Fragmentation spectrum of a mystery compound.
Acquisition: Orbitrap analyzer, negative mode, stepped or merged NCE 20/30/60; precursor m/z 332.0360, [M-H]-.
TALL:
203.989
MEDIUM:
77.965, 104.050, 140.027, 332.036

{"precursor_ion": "C13H15ClNO5S-", "formula": "C13H16ClNO5S", "rdbe": "6", "smiles": "Cc1ccc(Cl)c(S(=O)(=O)NC2(CC(=O)O)CCOC2)c1", "name": "2-[3-(2-chloro-5-methylbenzenesulfonamido)oxolan-3-yl]acetic acid"}
